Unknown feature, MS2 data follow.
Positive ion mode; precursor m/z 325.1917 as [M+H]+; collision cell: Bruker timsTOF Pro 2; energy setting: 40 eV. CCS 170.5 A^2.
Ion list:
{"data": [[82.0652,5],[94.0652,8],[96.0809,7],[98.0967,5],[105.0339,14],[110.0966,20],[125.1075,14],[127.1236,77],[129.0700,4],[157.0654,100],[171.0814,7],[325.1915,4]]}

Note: [M+H]+ assumed; M = 325.1917 - 1.0073 = 324.1844 Da.
Only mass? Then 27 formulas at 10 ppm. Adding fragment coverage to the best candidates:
C13H24N8S -0.1 ppm, 94%
C20H24N2O2 +2.0 ppm, 100%
C15H25ClN6 +4.6 ppm, 100%
C12H29ClN6S -5.8 ppm, 95%
C13H21FN8O +6.7 ppm, 100%
Equally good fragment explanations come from C20H24N2O2 and C15H25ClN6. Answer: C20H24N2O2, with +2.0 ppm error and RDBE 10.
Can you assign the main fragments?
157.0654 C11H9O+, loss of C9H16N2O
127.1236 C7H15N2+, loss of C13H10O2
125.1075 C7H13N2+, loss of C13H12O2
110.0966 C7H12N+, loss of C13H13NO2
105.0339 C7H5O+, loss of C13H20N2O
Candidate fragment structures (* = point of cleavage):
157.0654 *Cc1ccc(-c2ccccc2)o1
127.1236 *N1CCC2CNCC2C1
125.1075 *N1CCC2CNCC2C1
110.0966 *CCC1CNCC1C*
The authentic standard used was 1-{octahydro-1H-pyrrolo[3,4-c]pyridin-5-yl}-3-(5-phenylfuran-2-yl)propan-1-one, C20H24N2O2, SMILES O=C(CCc1ccc(-c2ccccc2)o1)N1CCC2CNCC2C1.
